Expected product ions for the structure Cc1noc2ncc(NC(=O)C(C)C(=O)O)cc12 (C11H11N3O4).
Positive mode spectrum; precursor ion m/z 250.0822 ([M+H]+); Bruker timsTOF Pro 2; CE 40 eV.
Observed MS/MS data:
strong (>30%): 107.025 135.019 176.046 [C8H6N3O2+]
medium (5-30%): 92.050 93.047 [C5H5N2+] 109.041 119.025 [C6H3N2O+] 119.061 120.056 [C6H6N3+] 121.040 [C6H5N2O+] 122.072 [C6H8N3+] 134.048 [C7H6N2O+] 135.056 [C7H7N2O+] 148.051 [C7H6N3O+] 150.067 [C7H8N3O+] 161.072
Collision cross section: 157.2
